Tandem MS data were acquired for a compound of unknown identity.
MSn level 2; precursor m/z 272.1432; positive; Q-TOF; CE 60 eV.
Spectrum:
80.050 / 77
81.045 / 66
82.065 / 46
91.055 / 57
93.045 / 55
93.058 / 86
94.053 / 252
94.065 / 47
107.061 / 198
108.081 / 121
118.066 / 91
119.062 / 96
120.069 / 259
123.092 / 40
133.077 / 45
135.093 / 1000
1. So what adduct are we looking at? [M+H]+
2. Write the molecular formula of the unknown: C12H21N3O2S
3. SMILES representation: CCCCS(=O)(=O)NCc1cn2c(n1)CCCC2
